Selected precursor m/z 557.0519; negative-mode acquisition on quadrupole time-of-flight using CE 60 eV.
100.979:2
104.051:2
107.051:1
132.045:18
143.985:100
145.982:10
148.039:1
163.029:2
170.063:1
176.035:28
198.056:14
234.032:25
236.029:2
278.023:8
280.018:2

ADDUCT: [2M-H]-
FORMULA: C13H10ClNO4
NAME: 3-{[(5-chlorofuran-2-yl)formamido]methyl}benzoic acid
SMILES: O=C(O)c1cccc(CNC(=O)c2ccc(Cl)o2)c1
